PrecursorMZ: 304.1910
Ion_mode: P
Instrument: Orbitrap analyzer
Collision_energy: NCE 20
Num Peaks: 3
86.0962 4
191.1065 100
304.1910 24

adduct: [M+H]+
formula: C18H25NO3
fragments: 191.1065 C12H15O2+, 86.0962 C5H12N+
class: Benzenoids > Benzene and substituted derivatives
smiles: COc1ccc(C2(C(=O)N3CCCCC3)CCOCC2)cc1
